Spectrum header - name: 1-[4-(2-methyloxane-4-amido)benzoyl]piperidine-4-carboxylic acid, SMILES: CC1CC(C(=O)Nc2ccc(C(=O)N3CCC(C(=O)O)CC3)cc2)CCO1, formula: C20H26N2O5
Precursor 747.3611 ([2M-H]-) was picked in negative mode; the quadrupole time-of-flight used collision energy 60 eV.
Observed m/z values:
373.176 <100>(C20H25N2O5-) 329.187 <19>(C19H25N2O3-) 218.118 <13>(C13H16NO2-)
